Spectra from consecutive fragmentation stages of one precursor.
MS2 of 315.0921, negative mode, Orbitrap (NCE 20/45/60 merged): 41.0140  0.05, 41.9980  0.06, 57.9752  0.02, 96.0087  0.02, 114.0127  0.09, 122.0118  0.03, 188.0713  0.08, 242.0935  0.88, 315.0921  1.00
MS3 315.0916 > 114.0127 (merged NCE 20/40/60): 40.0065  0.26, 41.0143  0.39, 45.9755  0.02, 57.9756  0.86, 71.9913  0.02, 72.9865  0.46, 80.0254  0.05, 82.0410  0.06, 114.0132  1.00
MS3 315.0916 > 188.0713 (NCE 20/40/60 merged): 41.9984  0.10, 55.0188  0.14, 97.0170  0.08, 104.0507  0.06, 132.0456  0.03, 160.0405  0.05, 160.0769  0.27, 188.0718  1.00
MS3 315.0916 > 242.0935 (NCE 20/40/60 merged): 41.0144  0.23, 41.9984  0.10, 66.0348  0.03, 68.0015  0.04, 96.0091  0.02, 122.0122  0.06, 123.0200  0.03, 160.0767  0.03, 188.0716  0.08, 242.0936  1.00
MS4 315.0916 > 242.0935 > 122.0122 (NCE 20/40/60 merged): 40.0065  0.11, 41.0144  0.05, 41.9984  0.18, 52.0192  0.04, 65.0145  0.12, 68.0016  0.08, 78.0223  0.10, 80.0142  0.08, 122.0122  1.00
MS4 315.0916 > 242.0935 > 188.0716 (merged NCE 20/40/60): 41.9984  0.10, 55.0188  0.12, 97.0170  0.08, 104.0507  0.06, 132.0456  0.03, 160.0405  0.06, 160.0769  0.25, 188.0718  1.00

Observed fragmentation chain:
C15H15N4O2S- -(C12H11NO2)-> C3H4N3S-
C15H15N4O2S- -(C4H5N3S)-> C11H10NO2-
{"adduct": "[M-H]-", "formula": "C15H16N4O2S", "smiles": "Cc1nnc(NC(=O)C2CC(=O)N(Cc3ccccc3)C2)s1", "name": "1-benzyl-N-(5-methyl-1,3,4-thiadiazol-2-yl)-5-oxo-3-pyrrolidinecarboxamide"}
